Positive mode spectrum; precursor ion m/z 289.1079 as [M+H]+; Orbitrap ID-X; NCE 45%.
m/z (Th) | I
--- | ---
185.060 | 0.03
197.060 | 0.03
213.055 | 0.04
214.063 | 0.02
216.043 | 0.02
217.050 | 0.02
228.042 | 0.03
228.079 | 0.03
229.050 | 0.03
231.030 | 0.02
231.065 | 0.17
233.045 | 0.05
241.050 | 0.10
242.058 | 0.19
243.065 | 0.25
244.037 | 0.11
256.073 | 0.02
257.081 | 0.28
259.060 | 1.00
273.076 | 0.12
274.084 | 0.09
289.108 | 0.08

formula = C16H16O5
smiles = COc1c2c(c(OC)c3oc(=O)ccc13)OC(C)(C)C=C2
name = Racemosin
reported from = Atalantia racemosa, Atalantia ceylanica
